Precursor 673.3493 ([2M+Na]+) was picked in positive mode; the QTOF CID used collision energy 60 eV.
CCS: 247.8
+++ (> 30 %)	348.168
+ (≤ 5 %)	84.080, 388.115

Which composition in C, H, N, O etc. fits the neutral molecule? C19H23N3O2. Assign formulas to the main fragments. 348.168 C19H23N3NaO2+. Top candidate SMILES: CCc1nc(C2CCCN(C(=O)C3CCc4ccccc43)C2)no1.
